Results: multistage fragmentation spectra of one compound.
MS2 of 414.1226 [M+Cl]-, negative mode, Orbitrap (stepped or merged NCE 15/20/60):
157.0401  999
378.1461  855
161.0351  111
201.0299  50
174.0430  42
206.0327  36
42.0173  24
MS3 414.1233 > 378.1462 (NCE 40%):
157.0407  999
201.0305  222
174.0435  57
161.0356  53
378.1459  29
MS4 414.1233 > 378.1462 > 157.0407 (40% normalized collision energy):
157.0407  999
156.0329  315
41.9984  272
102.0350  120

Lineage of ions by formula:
C21H21ClN3O4- -(ClH)-> C21H20N3O4- -(C12H15NO3)-> C9H5N2O-
1. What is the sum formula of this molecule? C21H21N3O4
2. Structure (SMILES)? COc1ccc(C2CCCN2C(=O)Cn2c(=O)[nH]c3ccccc3c2=O)cc1
